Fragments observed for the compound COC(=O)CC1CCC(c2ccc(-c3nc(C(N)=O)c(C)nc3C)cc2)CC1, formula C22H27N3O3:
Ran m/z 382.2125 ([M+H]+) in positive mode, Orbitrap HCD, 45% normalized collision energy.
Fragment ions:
{95.0852:100 | 81.0695:89 | 183.0916:80 | 382.2130:29 | 195.0917:23 | 237.1274:19 | 123.0801:17 | 337.1913:17 | 79.0539:16 | 259.1230:13 | 195.1166:10 | 261.1393:9}
